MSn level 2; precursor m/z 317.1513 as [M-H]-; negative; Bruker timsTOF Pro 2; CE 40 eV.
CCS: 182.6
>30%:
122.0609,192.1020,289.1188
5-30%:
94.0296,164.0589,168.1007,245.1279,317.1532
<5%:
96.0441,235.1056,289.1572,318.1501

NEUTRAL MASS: 318.1580
FORMULA: C17H22N2O4
RDBE: 8
GROUPS: carboxylic acid, amide
SMILES: C1CC2CN(C(=O)c3coc(C4CCC4)n3)CC1CC2C(=O)O
